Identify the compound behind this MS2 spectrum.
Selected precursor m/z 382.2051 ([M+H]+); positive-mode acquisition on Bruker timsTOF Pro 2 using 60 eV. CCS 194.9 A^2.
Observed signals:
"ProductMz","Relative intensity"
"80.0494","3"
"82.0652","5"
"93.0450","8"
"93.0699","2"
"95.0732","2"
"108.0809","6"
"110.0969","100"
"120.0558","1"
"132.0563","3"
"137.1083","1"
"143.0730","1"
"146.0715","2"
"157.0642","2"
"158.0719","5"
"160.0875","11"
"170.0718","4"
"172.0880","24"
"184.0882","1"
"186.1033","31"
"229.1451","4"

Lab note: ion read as [M+H]+, so M = 382.2051 - 1.0073 = 381.1978 Da.
Elemental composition C21H24FN5O (+3.5 ppm, RDBE 12), picked from 49 formulas within 10 ppm.
Fragments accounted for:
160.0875 C9H10N3+, loss of C12H15FN2O
110.0969 C7H12N+, loss of C14H13FN4O
108.0809 C7H10N+, loss of C14H15FN4O
93.0450 C5H5N2+, loss of C16H20FN3O
82.0652 C5H8N+, loss of C16H17FN4O
For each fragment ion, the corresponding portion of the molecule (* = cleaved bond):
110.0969 *C1CCN(C(*)C)CC1
82.0652 *C1CCN(*)CC1
Hit: N-(2-fluoro-4-methylphenyl)-2-(4-{[1,2,4]triazolo[4,3-a]pyridin-3-yl}piperidin-1-yl)propanamide, C21H24FN5O, Cc1ccc(NC(=O)C(C)N2CCC(c3nnc4ccccn34)CC2)c(F)c1
